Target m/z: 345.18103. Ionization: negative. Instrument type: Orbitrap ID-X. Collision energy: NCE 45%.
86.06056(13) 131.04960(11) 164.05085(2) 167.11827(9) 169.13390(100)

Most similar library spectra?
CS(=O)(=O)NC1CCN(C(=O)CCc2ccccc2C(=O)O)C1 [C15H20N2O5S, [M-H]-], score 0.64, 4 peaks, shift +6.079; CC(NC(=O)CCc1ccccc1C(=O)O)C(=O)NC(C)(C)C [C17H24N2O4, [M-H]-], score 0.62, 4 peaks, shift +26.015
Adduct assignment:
[M-H]-
Deduce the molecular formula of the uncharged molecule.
C19H26N2O4
Formula, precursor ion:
C19H25N2O4-
DBE:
8
Functional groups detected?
carboxylic acid, amide, benzene ring, piperidine
Which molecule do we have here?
2-{3-[3-(2-methylpropanamido)piperidin-1-yl]-3-oxopropyl}benzoic acid
Can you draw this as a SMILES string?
CC(C)C(=O)NC1CCCN(C(=O)CCc2ccccc2C(=O)O)C1
